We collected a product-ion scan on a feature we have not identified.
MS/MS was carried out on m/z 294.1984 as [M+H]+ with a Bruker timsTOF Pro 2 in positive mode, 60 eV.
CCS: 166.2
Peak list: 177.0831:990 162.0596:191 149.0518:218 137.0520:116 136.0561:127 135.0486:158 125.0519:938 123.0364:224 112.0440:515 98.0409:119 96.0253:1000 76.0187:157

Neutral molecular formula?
C16H24FN3O
Exam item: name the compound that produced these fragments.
2-[1-(3-fluoropyridin-2-yl)piperidin-4-yl]-N-methyl-N-(propan-2-yl)acetamide
Structure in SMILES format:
N1(c2ncccc2F)CCC(CC(=O)N(C)C(C)C)CC1
